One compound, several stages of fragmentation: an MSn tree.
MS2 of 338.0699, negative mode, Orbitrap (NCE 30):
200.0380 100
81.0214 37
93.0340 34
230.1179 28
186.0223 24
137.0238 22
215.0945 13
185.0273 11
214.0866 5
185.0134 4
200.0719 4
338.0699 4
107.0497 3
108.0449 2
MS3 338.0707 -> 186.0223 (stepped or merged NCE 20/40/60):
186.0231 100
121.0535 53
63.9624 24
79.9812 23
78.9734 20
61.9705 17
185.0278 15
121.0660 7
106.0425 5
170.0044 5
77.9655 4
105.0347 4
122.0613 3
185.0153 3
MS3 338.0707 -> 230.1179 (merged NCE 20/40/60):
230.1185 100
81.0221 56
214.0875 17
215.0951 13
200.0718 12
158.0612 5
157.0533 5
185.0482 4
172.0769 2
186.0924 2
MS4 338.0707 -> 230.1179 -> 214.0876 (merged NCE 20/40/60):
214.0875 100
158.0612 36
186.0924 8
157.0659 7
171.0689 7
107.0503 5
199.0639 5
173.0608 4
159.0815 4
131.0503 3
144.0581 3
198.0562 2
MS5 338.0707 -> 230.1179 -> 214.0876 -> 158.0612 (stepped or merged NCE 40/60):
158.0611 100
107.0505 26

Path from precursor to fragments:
C15H16NO6S- -(C8H8O3)-> C7H8NO3S-
adduct: [M-H]-
formula: C15H17NO6S
smiles: O(C)c1ccc(S(=O)(=O)NCc2cc(C(=O)O)c(C)o2)cc1C
